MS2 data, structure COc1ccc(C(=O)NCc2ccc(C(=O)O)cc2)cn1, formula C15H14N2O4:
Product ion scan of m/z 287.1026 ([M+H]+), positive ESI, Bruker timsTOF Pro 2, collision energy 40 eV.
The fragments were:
135.045 (100) "C8H7O2+" / 136.040 (95) "C7H6NO2+" / 107.049 (63) "C7H7O+" / 109.052 (24) "C6H7NO+" / 122.024 (18) "C6H4NO2+" / 138.055 (17) "C7H8NO2+" / 78.034 (16) "C5H4N+" / 108.045 (14) "C6H6NO+" / 106.029 (9) "C6H4NO+" / 110.060 (8) "C6H8NO+" / 95.013 (7) / 269.093 (6) "C15H13N2O3+" / 153.066 (6) "C7H9N2O2+" / 106.065 (5) "C7H8N+" / 77.039 (4) "C6H5+" / 165.067 (4) "C8H9N2O2+" / 89.039 (4) "C7H5+" / 150.055 (4) "C8H8NO2+" / 80.050 (3) "C5H6N+" / 132.045 (3) "C8H6NO+"
Ion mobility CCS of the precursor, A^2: 175.9
